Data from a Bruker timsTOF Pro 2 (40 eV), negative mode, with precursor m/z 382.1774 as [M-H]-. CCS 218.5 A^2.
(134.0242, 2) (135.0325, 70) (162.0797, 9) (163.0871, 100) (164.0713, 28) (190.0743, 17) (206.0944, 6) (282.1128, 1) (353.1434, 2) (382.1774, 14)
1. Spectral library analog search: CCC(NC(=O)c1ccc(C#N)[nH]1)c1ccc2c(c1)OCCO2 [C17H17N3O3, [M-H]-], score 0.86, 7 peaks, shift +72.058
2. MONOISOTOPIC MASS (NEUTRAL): 383.1845
3. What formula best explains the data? C21H25N3O4
4. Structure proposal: CCOc1ccc2c(c1)C(NC(=O)c1c[nH]c(C(=O)N3CCCC3)c1)CCO2
